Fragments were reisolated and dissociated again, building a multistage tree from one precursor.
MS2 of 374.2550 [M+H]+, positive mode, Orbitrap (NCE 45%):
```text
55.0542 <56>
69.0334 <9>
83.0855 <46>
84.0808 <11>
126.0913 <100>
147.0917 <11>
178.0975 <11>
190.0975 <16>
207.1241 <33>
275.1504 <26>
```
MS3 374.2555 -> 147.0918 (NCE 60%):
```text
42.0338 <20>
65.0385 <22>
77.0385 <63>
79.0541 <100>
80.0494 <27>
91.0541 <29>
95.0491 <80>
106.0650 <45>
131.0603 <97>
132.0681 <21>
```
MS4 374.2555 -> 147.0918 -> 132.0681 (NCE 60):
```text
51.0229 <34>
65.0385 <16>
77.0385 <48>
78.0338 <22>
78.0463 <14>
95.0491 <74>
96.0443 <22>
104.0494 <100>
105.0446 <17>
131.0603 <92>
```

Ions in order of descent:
C20H32N5O2+ -(C11H21N3O2)-> C9H11N2+ -(CH3)-> C8H8N2+
1. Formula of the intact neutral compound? C20H31N5O2
2. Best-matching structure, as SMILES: CC1CCN(C(=O)N2CC(CNC(=O)C3CC3)C(c3cncn3C)C2)CC1
